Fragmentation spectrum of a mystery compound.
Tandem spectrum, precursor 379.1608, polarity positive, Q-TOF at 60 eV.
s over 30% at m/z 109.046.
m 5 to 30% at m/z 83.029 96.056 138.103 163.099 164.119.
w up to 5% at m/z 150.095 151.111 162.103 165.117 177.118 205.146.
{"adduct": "[M+H]+", "neutral_mass": "378.1526", "precursor_ion": "C18H24FN4O2S+", "fragments": "109.046 C7H6F+", "formula": "C18H23FN4O2S", "smiles": "O=S(=O)(Cc1ccccc1F)N1CCCC1c1nnc2n1CCCCC2"}
